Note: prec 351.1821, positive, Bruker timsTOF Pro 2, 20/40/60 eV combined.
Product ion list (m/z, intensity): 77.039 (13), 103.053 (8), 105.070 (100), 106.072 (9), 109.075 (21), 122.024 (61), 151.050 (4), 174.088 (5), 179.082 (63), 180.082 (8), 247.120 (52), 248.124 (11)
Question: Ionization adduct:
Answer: [M+H]+
Question: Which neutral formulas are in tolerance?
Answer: C20H22N4O2 (+1.6 ppm), C18H27N2O3P (-3.2 ppm), C19H27ClN2O2 (-3.7 ppm); 48 CHNOPSFCl formulas within 10 ppm
Question: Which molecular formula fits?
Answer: C20H22N4O2
Question: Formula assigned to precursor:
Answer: C20H23N4O2+
Question: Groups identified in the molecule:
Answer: amide, benzene ring, pyridine, pyrazole
Question: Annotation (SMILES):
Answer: CC(Oc1ccc(C(=O)NCCCn2cccn2)cn1)c1ccccc1
